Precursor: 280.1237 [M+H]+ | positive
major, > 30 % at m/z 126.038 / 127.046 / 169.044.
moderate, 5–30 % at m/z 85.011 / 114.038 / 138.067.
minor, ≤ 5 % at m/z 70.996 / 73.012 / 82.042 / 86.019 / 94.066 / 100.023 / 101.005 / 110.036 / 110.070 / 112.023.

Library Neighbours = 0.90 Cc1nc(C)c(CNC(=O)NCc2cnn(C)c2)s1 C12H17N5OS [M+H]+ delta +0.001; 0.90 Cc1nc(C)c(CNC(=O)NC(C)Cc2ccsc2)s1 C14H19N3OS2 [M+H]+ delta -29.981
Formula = C12H17N5OS
Fragments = 169.044 C7H9N2OS+, 138.067 C6H8N3O+, 127.046 C6H9NS+, 126.038 C6H8NS+, 114.038 C5H8NS+, 110.036 C4H4N3O+, 100.023 C4H6NS+
Smiles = CCn1cc(NC(=O)NCc2sc(C)nc2C)cn1
Instrument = Bruker timsTOF Pro 2
Collision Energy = 60 eV
